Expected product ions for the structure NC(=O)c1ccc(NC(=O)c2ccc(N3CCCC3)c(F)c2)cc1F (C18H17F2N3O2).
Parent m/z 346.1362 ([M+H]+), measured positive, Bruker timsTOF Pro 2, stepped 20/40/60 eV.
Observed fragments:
data <- data.frame(masses = c(95.0292, 109.0451, 116.0506, 122.0403, 150.0353, 164.0876, 166.1024, 192.0827, 346.1365),
  heights = c(0.02, 0.03, 0.02, 0.10, 0.04, 0.25, 0.02, 1.00, 0.32),
  annotation = c("C6H4F+", "C7H6F+", NA, "C7H5FN+", "C8H5FNO+", NA, "C10H13FN+", NA, "C18H18F2N3O2+"))
